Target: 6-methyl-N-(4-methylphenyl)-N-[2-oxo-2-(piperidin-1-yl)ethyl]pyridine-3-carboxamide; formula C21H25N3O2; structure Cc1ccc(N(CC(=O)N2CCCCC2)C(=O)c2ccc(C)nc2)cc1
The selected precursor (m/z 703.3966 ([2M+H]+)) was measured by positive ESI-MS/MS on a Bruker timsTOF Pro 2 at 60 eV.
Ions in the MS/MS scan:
dominant (>30%) | 120.045 [C7H6NO+]
intermediate (5-30%) | 267.114 [C16H15N2O2+] / 239.118 [C15H15N2O+] / 137.107
minor (<5%) | 352.201 [C21H26N3O2+] / 92.050 [C6H6N+]
CCS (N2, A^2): 270.2
